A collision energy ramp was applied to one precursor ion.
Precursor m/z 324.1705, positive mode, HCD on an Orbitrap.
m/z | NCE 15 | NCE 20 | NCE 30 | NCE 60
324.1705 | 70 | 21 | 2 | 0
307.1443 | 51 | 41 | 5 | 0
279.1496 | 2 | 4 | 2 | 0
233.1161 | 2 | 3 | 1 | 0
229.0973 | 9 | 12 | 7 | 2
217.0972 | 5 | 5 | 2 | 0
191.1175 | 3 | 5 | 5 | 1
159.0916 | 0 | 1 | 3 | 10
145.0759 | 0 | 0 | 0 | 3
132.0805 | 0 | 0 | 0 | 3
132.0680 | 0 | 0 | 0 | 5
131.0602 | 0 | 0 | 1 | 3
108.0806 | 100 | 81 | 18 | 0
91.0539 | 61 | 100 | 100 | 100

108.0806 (C7H10N+) dominates at low energy and 91.0539 (C7H7+) at high energy.
{"adduct": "[M+H]+", "fragments": "307.1443 C19H19N2O2+, 229.0973 C13H13N2O2+, 159.0916 C10H11N2+, 108.0806 C7H10N+, 91.0539 C7H7+", "formula": "C19H21N3O2", "smiles": "c12cccc(NC(=O)NCc3ccccc3)c1ccn2CCOC"}
